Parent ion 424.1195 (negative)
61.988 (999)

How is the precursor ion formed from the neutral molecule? [M+Cl]-
So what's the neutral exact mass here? 389.1506
Possible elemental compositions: C12H28ClN5O5S (+0.3 ppm), C18H26ClF2N3S (-0.8 ppm), C20H24ClN3O3 (-1.3 ppm), C17H27NO7S (-1.9 ppm), C15H24ClF4N3O2 (+2.0 ppm); 52 CHNOPSFCl formulas within 5 ppm
Formula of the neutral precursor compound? C20H24ClN3O3
functional_groups: amide; benzene ring; indole; piperidine; morpholine; aryl chloride
Suggested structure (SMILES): Cn1c(C(=O)N2CCCC(C(=O)N3CCOCC3)C2)c(Cl)c2ccccc21
MS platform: Orbitrap ID-X
Which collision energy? NCE 60
